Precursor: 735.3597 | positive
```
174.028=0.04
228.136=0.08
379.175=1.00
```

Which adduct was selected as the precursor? [2M+Na]+
Elemental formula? C19H24N4O3
What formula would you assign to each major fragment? 228.136 C13H19NNaO+, 174.028 C6H5N3NaO2+
Connectivity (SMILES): COc1nccc(NC(=O)N2CCCC(CO)(Cc3ccccc3)C2)n1
So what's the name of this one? 3-benzyl-3-(hydroxymethyl)-N-(2-methoxypyrimidin-4-yl)piperidine-1-carboxamide
Instrument: Bruker timsTOF Pro 2
Which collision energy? 20/40/60 eV combined
CCS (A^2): 278.1
